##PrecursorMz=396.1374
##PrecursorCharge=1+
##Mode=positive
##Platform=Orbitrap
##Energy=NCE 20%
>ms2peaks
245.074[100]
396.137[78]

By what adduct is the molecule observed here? [M+H]+. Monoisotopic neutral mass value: 395.1304. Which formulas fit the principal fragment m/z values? 245.074 C13H13N2OS+. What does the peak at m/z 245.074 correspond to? C13H13N2OS+. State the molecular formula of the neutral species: C21H21N3O3S. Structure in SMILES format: Cc1cccc(-n2ccnc2SCC(=O)Nc2ccc3c(c2)OCCO3)c1C.
